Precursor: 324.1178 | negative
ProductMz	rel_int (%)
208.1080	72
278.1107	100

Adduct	[M+HCOO]-
Formula	C11H16F3N3O2
Neutral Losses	CH2O2 (formic acid from the adduct) to 278.1107
Smiles	c1(C(=O)NCC(O)C(F)(F)F)cc(CC(C)C)n[nH]1
Instrument	Bruker timsTOF Pro 2
Collision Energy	20 eV
Ccs	172.9
